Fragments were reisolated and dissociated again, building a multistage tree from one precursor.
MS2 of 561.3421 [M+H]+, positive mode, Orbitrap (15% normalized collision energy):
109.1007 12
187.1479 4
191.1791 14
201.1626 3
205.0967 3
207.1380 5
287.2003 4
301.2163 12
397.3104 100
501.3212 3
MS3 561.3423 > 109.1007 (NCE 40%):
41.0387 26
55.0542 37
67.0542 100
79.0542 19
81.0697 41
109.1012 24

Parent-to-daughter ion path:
C32H49O8+ -(C24H36O8)-> C8H13+
Q: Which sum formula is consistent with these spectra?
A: C32H48O8
Q: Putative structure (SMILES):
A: CC(=O)OC1CC2C3(C)CCC(OC(=O)CC(=O)O)C(C)(C)C3CCC2(C)C2(C)CCC(C3(C)CCC(=O)O3)C12
